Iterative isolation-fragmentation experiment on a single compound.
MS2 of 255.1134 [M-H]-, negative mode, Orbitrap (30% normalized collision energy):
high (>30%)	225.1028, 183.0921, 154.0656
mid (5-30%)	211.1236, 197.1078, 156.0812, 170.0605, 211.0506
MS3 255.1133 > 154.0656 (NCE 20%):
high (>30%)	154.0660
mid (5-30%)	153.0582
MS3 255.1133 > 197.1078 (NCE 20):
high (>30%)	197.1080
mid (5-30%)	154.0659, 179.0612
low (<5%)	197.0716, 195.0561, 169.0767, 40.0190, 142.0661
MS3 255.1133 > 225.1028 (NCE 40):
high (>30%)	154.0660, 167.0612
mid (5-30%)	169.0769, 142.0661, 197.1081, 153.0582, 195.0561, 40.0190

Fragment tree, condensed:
C15H15N2O2- -(C4H7NO2)-> C11H8N-
C15H15N2O2- -(C2H2O2)-> C13H13N2-
C15H15N2O2- -(CH2O)-> C14H13N2O-
What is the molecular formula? C15H16N2O2
SMILES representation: n1c2c(c(C(=O)O)c3ccccc13)CN(CC)CC2
